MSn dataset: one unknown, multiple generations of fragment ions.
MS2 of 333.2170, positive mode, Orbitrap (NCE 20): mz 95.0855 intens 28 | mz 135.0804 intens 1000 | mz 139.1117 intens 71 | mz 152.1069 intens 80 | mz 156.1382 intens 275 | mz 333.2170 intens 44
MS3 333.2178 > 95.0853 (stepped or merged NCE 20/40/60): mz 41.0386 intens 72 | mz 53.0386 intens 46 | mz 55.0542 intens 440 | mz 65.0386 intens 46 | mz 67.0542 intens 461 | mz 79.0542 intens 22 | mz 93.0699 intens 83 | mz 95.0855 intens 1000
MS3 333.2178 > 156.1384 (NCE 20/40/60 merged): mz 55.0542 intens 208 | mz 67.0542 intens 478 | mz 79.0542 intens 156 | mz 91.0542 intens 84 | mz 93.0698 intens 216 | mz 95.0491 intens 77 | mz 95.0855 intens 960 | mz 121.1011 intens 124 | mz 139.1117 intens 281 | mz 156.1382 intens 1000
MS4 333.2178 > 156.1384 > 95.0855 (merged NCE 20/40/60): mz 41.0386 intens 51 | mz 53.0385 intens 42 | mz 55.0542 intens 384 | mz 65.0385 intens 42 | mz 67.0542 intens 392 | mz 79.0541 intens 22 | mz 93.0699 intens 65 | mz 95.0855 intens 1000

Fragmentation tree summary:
C19H29N2O3+ -(C12H18N2O3)-> C7H11+
C19H29N2O3+ -(C10H11NO2)-> C9H18NO+ -(C2H7NO)-> C7H11+
Q: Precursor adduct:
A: [M+H]+
Q: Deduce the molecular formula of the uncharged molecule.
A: C19H28N2O3
Q: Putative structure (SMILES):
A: N(C(=O)NCc1ccc(C)c(OC)c1)C1CCCC12CCOCC2
